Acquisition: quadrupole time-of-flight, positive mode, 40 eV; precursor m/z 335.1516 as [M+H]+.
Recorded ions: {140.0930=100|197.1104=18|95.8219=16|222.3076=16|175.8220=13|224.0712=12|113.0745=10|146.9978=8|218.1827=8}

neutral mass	334.1441
precursor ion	C16H20FN4O3+
fragments	197.1104 C10H14FN2O+; 140.0930 C7H12N2O+
formula	C16H19FN4O3
rdbe	9
groups	amide; tertiary amine; benzene ring; piperazine; aryl fluoride
smiles	Cc1noc(C2CN(C(=O)COc3ccccc3F)CCN2C)n1
